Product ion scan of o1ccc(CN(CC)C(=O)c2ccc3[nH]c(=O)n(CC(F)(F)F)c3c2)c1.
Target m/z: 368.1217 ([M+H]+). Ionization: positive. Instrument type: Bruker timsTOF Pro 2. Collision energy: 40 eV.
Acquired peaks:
strong (>30%): 81.034 243.038 [C10H6F3N2O2+]
medium (5-30%): 215.044 242.054 [C10H7F3N3O+]
weak (<5%): 187.049 [C8H6F3N2+]
Ion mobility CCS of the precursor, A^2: 181.3
